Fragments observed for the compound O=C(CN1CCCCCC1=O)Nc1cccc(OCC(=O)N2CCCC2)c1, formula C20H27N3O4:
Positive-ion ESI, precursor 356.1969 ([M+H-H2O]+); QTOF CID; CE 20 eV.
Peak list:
peak, peak_mz, Relative [%], assignment
1, 132.045, 3, C8H6NO+
2, 227.082, 100, C13H11N2O2+
3, 269.129, 9, C16H17N2O2+
4, 272.140, 45, C15H18N3O2+
5, 314.151, 49, C17H20N3O3+
6, 314.182, 4, 
7, 315.158, 9, C17H21N3O3+
8, 356.198, 11, C20H26N3O3+
